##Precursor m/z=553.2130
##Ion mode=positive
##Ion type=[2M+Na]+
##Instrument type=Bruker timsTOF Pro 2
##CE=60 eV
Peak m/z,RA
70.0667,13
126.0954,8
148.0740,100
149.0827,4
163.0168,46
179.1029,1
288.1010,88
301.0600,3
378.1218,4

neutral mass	265.1114
precursor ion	C28H32F2N2NaO6+
fragments	288.1010 C14H16FNNaO3+; 148.0740 C7H11NNaO+; 70.0667 C4H8N+
formula	C14H16FNO3
rdbe	7
groups	carboxylic acid, amide, benzene ring, aryl fluoride
smiles	CC(CN(C(=O)c1ccccc1F)C1CC1)C(=O)O
